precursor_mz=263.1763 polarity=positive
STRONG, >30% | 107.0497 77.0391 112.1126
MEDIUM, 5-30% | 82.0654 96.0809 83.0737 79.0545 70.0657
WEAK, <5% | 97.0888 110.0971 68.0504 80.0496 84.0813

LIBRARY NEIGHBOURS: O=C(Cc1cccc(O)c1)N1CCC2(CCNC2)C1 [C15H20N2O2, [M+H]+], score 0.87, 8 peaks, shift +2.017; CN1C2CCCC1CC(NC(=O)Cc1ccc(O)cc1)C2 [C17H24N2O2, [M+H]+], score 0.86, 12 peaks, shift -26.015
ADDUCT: [M+H]+
FORMULA: C15H22N2O2
PRECURSOR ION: C15H23N2O2+
FRAGMENTS: 112.1126 C7H14N+, 107.0497 C7H7O+, 96.0809 C6H10N+, 82.0654 C5H8N+, 77.0391 C6H5+
GROUPS: amide, phenol, secondary amine, benzene ring, piperidine
NAME: N-(2,4-dimethylpiperidin-3-yl)-2-(3-hydroxyphenyl)acetamide
SMILES: c1(CC(=O)NC2C(C)CCNC2C)cccc(O)c1
INSTRUMENT: Bruker timsTOF Pro 2
COLLISION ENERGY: 60 eV
